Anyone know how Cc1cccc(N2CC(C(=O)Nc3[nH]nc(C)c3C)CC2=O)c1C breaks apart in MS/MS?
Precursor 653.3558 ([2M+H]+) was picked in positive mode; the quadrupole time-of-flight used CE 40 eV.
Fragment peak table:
**Large (30-100%)** 112.087 [C5H10N3+] 216.103 [C13H14NO2+] 327.181 [C18H23N4O2+]
**Medium (5-30%)** 194.093 [C9H12N3O2+] 206.095
**Small (0-5%)** 134.097 [C9H12N+] 166.098 [C8H12N3O+] 249.140
